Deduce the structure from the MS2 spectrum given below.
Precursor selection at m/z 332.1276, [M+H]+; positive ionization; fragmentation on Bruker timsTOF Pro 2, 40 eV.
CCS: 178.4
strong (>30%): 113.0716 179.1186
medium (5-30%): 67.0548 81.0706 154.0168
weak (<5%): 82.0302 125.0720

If [M+H]+ is correct, the neutral compound is 332.1276 - 1.0073 = 331.1203 Da.
Exam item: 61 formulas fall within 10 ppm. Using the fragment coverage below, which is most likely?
C11H15F2N7O3 -0.4 ppm, 100%
C13H21N3O5S +0.4 ppm, 100%
C16H18ClN5O +1.0 ppm, 100%
C15H18N5O2P +1.5 ppm, 100%
C17H13N7O +6.5 ppm, 100%
Fragment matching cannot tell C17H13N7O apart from C16H18ClN5O; the correct formula is C16H18ClN5O (+1.0 ppm, RDBE 10).
Fragment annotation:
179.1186 C10H15N2O+, loss of C6H4ClN3
154.0168 C6H5ClN3+, loss of C10H14N2O
125.0720 C6H9N2O+, loss of C10H10ClN3
113.0716 C5H9N2O+, loss of C11H10ClN3
81.0706 C6H9+, loss of C10H10ClN5O
67.0548 C5H7+, loss of C11H12ClN5O
The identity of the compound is CCc1nnc(CC2CCC(Nc3ncc(C#N)cc3Cl)C2)o1, formula C16H18ClN5O.
